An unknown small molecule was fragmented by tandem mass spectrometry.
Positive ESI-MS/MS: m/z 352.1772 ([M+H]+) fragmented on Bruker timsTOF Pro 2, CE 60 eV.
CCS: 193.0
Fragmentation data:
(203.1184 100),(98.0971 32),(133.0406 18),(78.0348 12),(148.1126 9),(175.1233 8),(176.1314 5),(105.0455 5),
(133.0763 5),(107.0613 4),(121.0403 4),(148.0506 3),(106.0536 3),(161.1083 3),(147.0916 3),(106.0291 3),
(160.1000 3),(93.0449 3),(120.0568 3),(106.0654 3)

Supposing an [M+H]+ ion, M works out to 352.1772 - 1.0073 = 351.1699 Da.
Got 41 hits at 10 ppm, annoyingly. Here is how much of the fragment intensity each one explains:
C19H21N5O2 +1.1 ppm, 100%
C16H22FN5O3 -2.1 ppm, 100%
C14H22ClN9 +3.6 ppm, 100%
C17H26N3O3P -3.6 ppm, 100%
On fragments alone C19H21N5O2 and C14H22ClN9 are a draw. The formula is C19H21N5O2 (+1.1 ppm, RDBE 12).
Interpreting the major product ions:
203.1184 C12H15N2O+, loss of C7H7N3O
175.1233 C11H15N2+, loss of C8H7N3O2
133.0406 C7H5N2O+, loss of C12H17N3O
98.0971 C6H12N+, loss of C13H10N4O2
78.0348 C5H4N+, loss of C14H18N4O2
Answer: C19H21N5O2, CC1CCN(c2ccc(C(=O)N3CC(=O)Nc4cnccc43)cn2)CC1
